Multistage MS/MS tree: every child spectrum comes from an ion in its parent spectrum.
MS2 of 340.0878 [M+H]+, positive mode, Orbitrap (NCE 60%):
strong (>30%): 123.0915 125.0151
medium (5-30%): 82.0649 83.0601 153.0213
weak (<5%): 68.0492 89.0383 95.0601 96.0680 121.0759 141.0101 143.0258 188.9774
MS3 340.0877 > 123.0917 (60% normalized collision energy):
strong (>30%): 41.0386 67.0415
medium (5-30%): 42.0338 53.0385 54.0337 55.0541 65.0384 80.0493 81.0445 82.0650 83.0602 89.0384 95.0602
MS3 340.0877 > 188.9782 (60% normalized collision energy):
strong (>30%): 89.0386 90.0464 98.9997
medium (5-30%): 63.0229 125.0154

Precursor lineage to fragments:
C15H19ClN3O2S+ -(C8H8ClNO2S)-> C7H11N2+
C15H19ClN3O2S+ -(C8H13N3)-> C7H6ClO2S+
Deduce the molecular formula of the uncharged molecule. C15H18ClN3O2S
Annotation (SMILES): c1(S(=O)(=O)N2CC(Cn3ccnc3C)C2)cccc(Cl)c1C
Best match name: 1-{[1-(3-chloro-2-methylbenzenesulfonyl)azetidin-3-yl]methyl}-2-methyl-1H-imidazole
